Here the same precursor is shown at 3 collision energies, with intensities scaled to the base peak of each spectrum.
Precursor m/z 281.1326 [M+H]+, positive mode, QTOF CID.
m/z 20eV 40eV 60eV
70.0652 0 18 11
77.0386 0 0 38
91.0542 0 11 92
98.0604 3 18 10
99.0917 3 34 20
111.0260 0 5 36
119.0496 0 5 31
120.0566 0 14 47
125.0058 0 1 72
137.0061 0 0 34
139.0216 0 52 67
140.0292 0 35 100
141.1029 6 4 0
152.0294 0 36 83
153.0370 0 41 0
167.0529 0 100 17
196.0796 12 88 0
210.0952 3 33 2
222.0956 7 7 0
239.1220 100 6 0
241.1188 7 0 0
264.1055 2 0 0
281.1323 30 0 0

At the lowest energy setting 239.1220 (C12H19N2OS+) is the base peak; at the highest, 140.0292 (C7H8OS+) is.
1. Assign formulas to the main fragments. 239.1220 C12H19N2OS+, 210.0952 C11H16NOS+, 196.0796 C10H14NOS+, 167.0529 C9H11OS+, 153.0370 C8H9OS+, 152.0294 C8H8OS+, 140.0292 C7H8OS+, 139.0216 C7H7OS+
2. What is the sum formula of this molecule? C14H20N2O2S
3. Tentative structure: N1CCN(CCOc2ccc(SC)cc2)CCC1=O
